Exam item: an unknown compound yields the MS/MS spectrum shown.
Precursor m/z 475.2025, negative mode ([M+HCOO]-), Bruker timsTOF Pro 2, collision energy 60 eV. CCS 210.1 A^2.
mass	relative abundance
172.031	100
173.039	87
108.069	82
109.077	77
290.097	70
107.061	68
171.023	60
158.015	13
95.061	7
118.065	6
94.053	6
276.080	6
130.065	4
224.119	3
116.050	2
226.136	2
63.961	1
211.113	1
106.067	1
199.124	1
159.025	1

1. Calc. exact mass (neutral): 430.2039
2. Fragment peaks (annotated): 290.097 C14H16N3O2S-; 173.039 C6H9N2O2S-; 172.031 C6H8N2O2S-; 109.077 C6H9N2-; 108.069 C6H8N2-
3. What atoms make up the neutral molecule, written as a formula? C22H30N4O3S
4. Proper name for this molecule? 2-[4-(2,3-dihydro-1H-indole-1-sulfonyl)-3,5-dimethyl-1H-pyrazol-1-yl]-N-(2-methylcyclohexyl)acetamide
5. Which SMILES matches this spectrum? CC1CCCCC1NC(=O)Cn1nc(C)c(S(=O)(=O)N2CCc3ccccc32)c1C
